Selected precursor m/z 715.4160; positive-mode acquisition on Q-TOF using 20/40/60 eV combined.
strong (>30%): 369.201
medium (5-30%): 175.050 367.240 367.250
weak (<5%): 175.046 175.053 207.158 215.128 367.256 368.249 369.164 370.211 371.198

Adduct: [2M+Na]+
Formula: C17H26N6O2
Precursor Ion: C34H52N12NaO4+
Fragments: 175.050 C9H7N2O2+
Smiles: Cc1nc(C)n(CC2CCCN(CCC(=O)Nc3cc(C)on3)C2)n1
